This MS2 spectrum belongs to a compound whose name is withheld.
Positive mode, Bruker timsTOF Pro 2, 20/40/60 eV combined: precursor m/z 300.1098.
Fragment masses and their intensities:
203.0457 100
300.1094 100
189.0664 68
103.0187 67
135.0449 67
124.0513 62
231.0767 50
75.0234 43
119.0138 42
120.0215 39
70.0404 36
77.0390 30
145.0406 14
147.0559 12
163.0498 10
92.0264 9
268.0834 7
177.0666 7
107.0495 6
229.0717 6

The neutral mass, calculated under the [M+H]+ assumption, is 300.1098 - 1.0073 = 299.1025 Da.
Considering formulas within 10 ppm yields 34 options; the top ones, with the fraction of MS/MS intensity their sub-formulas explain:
C9H16F3N5OS -0.8 ppm, 80%
C11H14FN5O4 -1.5 ppm, 99%
C14H13N5O3 +2.3 ppm, 100%
C14H21NO2S2 +3.9 ppm, 85%
C9H14ClN9O +5.1 ppm, 100%
Equal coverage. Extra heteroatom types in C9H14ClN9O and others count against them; C14H13N5O3 stands (+2.3 ppm, RDBE 11).
So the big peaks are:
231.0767 C12H11N2O3+, loss of C2H3N3
203.0457 C10H7N2O3+, loss of C4H7N3
189.0664 C10H9N2O2+, loss of C4H5N3O
135.0449 C8H7O2+, loss of C6H7N5O
103.0187 C7H3O+, loss of C7H11N5O2
Here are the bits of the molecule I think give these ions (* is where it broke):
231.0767 *CCc1nc(-c2ccc(C(=O)OC)cc2)no1
203.0457 *c1nc(-c2ccc(C(=O)OC)cc2)no1
189.0664 *Cc1nc(-c2ccc(C(*)=O)cc2)no1
135.0449 *c1ccc(C(=O)OC)cc1
In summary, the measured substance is COC(=O)c1ccc(-c2noc(CCn3cncn3)n2)cc1, of composition C14H13N5O3.
